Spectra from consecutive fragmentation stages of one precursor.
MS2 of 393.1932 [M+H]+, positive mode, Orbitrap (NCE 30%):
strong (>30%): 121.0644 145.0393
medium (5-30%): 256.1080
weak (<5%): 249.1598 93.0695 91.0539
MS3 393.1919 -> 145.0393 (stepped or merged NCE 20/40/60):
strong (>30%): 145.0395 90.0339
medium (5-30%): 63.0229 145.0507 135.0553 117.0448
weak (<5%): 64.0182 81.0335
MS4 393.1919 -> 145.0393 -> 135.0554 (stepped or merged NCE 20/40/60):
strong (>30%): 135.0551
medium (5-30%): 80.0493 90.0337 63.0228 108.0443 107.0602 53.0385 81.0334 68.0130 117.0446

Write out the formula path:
C22H25N4O3+ -(C14H20N2O2)-> C8H5N2O+
formula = C22H24N4O3
smiles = COc1ccccc1CNC(=O)C1CCCN(C(=O)c2ccc3[nH]ncc3c2)C1
